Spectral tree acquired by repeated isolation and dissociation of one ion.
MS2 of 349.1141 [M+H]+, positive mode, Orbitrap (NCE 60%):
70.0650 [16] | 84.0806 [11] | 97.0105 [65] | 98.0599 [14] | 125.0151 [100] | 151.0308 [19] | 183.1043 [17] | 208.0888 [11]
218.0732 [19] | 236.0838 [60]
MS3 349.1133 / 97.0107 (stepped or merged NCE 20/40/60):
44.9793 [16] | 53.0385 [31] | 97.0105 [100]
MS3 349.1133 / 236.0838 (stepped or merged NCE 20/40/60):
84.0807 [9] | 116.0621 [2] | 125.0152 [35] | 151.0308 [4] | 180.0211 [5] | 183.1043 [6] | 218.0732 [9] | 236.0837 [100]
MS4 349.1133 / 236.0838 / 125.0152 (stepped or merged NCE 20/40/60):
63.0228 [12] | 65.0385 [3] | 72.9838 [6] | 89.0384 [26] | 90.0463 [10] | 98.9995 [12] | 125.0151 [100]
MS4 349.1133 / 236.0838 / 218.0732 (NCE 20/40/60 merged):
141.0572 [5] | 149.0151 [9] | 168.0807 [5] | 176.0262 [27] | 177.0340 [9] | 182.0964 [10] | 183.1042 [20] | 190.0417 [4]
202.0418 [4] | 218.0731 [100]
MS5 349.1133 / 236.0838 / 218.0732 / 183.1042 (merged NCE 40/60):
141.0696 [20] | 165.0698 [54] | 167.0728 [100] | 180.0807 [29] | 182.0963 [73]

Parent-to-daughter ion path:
C18H22ClN2OS+, minus C13H17ClN2O gives C5H5S+
C18H22ClN2OS+, minus C5H7NS gives C13H15ClNO+, minus C6H9NO gives C7H6Cl+
C18H22ClN2OS+, minus C5H7NS gives C13H15ClNO+, minus H2O gives C13H13ClN+, minus Cl gives C13H13N+
Best-fit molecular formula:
C18H21ClN2OS
SMILES:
O=C(NCc1cccs1)N1CCCCC(c2ccc(Cl)cc2)C1
